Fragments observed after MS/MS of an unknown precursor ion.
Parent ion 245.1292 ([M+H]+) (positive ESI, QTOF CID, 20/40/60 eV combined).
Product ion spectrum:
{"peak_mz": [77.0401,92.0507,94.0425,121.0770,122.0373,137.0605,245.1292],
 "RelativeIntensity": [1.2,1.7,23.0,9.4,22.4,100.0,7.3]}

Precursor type [M+H]+; M(neutral) = 245.1292 - 1.0073 = 244.1219 Da.
formula_candidates=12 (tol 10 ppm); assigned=C14H16N2O2; error=+3.1 ppm; rdbe=8
Product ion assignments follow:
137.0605 C8H9O2+, loss of C6H8N2
122.0373 C7H6O2+, loss of C7H11N2
121.0770 C7H9N2+, loss of C7H8O2
94.0425 C6H6O+, loss of C8H11N2O
Likely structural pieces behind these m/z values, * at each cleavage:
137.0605 *Cc1ccc(OC)c(O)c1
122.0373 *c1ccc(OC)c(O)c1
121.0770 *CNc1ccc(C)cn1
94.0425 *c1ccc(*)c(O)c1
The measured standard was 2-methoxy-5-{[(5-methylpyridin-2-yl)amino]methyl}phenol (C14H16N2O2), SMILES COc1ccc(CNc2ccc(C)cn2)cc1O.
